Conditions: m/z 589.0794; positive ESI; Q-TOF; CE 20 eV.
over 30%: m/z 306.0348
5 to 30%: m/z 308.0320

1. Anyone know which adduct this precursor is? [2M+Na]+
2. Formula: C11H13N3O2S2
